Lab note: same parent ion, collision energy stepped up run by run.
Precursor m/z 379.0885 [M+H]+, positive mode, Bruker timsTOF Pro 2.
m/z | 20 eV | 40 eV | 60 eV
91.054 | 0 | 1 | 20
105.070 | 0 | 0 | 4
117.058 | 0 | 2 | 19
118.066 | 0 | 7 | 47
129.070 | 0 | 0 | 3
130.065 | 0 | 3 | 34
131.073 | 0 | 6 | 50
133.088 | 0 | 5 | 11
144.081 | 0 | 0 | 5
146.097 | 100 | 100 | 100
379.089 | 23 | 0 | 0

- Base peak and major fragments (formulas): 146.097 C10H12N+; 131.073 C9H9N+; 130.065 C9H8N+; 118.066 C8H8N+; 117.058 C8H7N+; 91.054 C7H7+
- Which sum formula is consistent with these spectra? C18H19ClN2O3S
- What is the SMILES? CS(=O)(=O)c1ccc(Cl)c(NC(=O)CN2CCCc3ccccc32)c1
